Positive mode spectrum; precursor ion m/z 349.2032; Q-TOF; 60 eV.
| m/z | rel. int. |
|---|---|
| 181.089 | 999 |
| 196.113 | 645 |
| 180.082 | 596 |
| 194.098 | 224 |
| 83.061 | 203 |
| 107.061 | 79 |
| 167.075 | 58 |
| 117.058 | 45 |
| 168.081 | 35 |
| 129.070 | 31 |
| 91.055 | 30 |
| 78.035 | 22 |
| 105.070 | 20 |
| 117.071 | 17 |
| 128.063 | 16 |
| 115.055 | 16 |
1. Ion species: [M+H]+
2. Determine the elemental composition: C21H24N4O
3. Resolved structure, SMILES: Cc1ccc(CC(NC(=O)CCn2cc(C)cn2)c2ccccn2)cc1
4. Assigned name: 3-(4-methyl-1H-pyrazol-1-yl)-N-[2-(4-methylphenyl)-1-(pyridin-2-yl)ethyl]propanamide
